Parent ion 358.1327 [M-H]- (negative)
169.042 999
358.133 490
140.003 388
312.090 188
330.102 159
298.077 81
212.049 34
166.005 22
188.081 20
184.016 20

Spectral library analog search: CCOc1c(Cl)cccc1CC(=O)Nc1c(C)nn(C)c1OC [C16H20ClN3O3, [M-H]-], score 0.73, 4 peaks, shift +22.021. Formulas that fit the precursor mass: C19H22ClN3O2 (-0.2 ppm), C11H26ClN5O4S (+1.6 ppm), C17H18F5N3 (-5.9 ppm); 67 CHNOPSFCl formulas within 10 ppm. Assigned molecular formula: C19H22ClN3O2. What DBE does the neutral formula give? 10. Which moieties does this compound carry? amide, benzene ring, pyrimidine, aryl chloride. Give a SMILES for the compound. C1Cc2nc(C)ncc2C(NC(=O)Cc2cccc(Cl)c2OCC)C1. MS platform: Bruker timsTOF Pro 2. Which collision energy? 20 eV. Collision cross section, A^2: 198.5.
